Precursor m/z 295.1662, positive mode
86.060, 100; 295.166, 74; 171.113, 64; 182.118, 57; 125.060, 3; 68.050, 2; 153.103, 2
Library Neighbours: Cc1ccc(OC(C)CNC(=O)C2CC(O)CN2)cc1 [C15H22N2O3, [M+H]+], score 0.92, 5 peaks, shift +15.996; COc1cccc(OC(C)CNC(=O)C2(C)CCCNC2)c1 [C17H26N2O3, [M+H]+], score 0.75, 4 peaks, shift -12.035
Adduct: [M+H]+
Formula: C15H22N2O4
Smiles: COc1cccc(OC(C)CNC(=O)C2CC(O)CN2)c1
Instrument: Bruker timsTOF Pro 2
Collision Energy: 20 eV
Ccs: 165.3
